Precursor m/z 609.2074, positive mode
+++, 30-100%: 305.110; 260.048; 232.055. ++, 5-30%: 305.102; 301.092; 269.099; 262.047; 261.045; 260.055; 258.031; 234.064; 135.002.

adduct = [2M+H]+
formula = C14H16N4O2S
fragments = 232.055 C11H10N3OS+, 135.002 C6H3N2S+
smiles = CN(C)C(=O)C1CCCN1C(=O)c1ncnc2ccsc12
instrument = Bruker timsTOF Pro 2
collision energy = 20/40/60 eV combined
ccs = 221.3
